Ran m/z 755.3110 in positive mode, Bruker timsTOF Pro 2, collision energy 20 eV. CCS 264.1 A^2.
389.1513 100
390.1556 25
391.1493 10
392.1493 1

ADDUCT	[2M+Na]+
FORMULA	C18H26N2O4S
